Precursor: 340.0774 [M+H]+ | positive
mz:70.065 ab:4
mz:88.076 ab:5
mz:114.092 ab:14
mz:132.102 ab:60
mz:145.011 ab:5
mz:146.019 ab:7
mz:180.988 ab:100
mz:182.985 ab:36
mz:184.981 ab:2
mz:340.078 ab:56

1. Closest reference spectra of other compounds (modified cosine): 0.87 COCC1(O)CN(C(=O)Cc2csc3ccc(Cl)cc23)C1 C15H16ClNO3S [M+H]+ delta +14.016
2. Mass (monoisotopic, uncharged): 339.0696
3. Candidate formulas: C16H18ClNO3S (+1.6 ppm), C14H17ClF3NOS (+8.8 ppm), C11H22Cl2F2NO2P (-9.4 ppm); 94 CHNOPSFCl formulas within 10 ppm
4. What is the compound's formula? C16H18ClNO3S
5. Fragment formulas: 180.988 C9H6ClS+, 146.019 C9H6S+, 145.011 C9H5S+, 132.102 C6H14NO2+, 114.092 C6H12NO+
6. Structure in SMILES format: CC1COC(CO)CN1C(=O)Cc1csc2ccc(Cl)cc12
7. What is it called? 2-(5-chloro-1-benzothiophen-3-yl)-1-[2-(hydroxymethyl)-5-methylmorpholin-4-yl]ethan-1-one
8. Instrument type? Bruker timsTOF Pro 2
9. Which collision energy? stepped 20/40/60 eV
10. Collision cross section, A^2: 178.2
